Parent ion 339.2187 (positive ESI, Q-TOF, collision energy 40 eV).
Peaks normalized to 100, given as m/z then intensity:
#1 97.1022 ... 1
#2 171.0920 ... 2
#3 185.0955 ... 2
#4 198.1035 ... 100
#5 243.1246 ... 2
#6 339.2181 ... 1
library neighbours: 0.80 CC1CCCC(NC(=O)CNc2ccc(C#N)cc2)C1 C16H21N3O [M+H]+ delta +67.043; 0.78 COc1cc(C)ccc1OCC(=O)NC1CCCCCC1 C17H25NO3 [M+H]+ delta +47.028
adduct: [M+H]+
candidate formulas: C20H26N4O (+2.3 ppm), C13H23FN10 (+6.8 ppm), C17H32F2O2S (+6.8 ppm); 24 CHNOPSFCl formulas within 10 ppm
formula: C20H26N4O
fragments: 198.1035 C12H12N3+
smiles: c1(-c2ccc(NCC(=O)NC3CCC(C)CC3)cc2)nccc(C)n1
